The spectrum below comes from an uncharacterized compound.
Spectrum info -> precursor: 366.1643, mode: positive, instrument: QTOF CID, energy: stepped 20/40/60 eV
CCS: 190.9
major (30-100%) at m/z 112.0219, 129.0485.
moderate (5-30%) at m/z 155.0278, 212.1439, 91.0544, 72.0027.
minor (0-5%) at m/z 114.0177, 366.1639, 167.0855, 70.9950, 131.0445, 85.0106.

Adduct [M+H]+ -> M = 366.1643 - 1.0073 = 365.1570 Da
Even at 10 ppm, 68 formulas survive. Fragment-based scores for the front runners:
C18H24FN3O2S -0.8 ppm, 96%
C21H23N3OS +2.3 ppm, 95%
C11H21F2N9OS +3.4 ppm, 96%
Coverage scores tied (C21H23N3OS, C18H24FN3O2S); formula set to C21H23N3OS (+2.3 ppm, RDBE 12).
Explaining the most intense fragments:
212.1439 C15H18N+, loss of C6H6N2OS
155.0278 C6H7N2OS+, loss of C15H17N
129.0485 C5H9N2S+, loss of C16H15NO
112.0219 C5H6NS+, loss of C16H18N2O
91.0544 C7H7+, loss of C14H17N3OS; benzyl/tropylium
Note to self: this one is Cc1csc(CNC(=O)NCCC(c2ccccc2)c2ccccc2)n1, C21H23N3OS.
